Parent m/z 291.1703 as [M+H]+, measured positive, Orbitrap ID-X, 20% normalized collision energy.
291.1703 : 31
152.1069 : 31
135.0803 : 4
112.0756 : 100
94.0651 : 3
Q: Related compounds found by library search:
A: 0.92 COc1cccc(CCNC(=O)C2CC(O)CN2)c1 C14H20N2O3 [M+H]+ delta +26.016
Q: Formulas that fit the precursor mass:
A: C16H22N2O3 (-0.1 ppm), C14H24F2N2S (+0.7 ppm), C10H23N6O2P (+3.5 ppm); 7 CHNOPSFCl formulas within 5 ppm
Q: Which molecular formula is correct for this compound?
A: C16H22N2O3
Q: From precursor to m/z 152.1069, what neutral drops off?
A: C7H9NO2
Q: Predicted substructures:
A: amide; methoxy; secondary amine; benzene ring; pyrrolidine
Q: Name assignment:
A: rac-(3aR,5R,6aR)-N-[2-(3-methoxyphenyl)ethyl]-hexahydro-2H-furo[3,2-b]pyrrole-5-carboxamide
Q: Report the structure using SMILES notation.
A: C1COC2CC(C(=O)NCCc3cccc(OC)c3)NC12
